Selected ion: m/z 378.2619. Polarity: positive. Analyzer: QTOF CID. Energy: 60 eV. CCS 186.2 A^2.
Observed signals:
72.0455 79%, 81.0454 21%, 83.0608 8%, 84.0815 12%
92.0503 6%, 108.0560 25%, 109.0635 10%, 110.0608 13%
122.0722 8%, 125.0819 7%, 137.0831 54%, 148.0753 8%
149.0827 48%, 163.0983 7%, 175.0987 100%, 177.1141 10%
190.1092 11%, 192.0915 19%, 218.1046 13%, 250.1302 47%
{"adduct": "[M+H]+", "formula": "C18H31N7O2", "diagnostic_ions": "84.0815 = tetrahydropyridinium (piperidine type)", "rdbe": "7", "smiles": "O(C)C1CN(c2ccnc(NC)n2)CC1NC1CCN(C(=O)N(C)C)CC1"}
